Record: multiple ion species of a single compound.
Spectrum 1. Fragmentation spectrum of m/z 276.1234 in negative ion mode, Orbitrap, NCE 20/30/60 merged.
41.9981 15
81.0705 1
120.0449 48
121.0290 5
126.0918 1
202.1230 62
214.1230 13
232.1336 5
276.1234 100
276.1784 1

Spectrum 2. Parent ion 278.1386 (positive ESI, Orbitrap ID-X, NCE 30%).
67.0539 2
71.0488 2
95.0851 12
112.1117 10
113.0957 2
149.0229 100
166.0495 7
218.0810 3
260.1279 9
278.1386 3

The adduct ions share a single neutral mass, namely 277.1307 from 276.1234 as [M-H]-; 277.1313 from 278.1386 as [M+H]+.
Formula	C15H19NO4
Fragments	from the [M+H]+ precursor, 260.1279 C15H18NO3+, 166.0495 C8H8NO3+, 149.0229 C8H5O3+, 112.1117 C7H14N+, 95.0851 C7H11+
Smiles	O=C(O)c1ccc(C(=O)N2CCCC2CCCO)cc1
